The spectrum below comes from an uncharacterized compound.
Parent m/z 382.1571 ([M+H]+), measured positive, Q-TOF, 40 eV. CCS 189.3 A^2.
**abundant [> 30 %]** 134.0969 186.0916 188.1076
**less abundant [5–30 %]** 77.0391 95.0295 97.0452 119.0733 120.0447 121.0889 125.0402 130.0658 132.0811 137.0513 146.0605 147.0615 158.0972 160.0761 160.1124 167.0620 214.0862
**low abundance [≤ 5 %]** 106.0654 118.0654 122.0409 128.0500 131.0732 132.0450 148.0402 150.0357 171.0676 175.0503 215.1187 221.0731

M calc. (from [M+H]+): 382.1571 - 1.0073 = 381.1498 Da
formula_candidates=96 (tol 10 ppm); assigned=C21H20FN3O3; error=+2.5 ppm; rdbe=13
Going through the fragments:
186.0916 C12H12NO+, loss of C9H9FN2O2
167.0620 C8H8FN2O+, loss of C13H13NO2
160.0761 C10H10NO+, loss of C11H11FN2O2
134.0969 C9H12N+, loss of C12H9FN2O3
132.0811 C9H10N+, loss of C12H11FN2O3
125.0402 C7H6FO+, loss of C14H15N3O2
97.0452 C6H6F+, loss of C15H15N3O3
Proposed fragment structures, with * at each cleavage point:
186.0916 *C1CC(=O)N(c2ccc(CC)cc2)C1
134.0969 *CN(*)c1ccc(CC)cc1
132.0811 *CN(*)c1ccc(CC)cc1
125.0402 *COc1ccccc1F
Everything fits CCc1ccc(N2CC(c3nc(COc4ccccc4F)no3)CC2=O)cc1, a C21H20FN3O3 molecule.
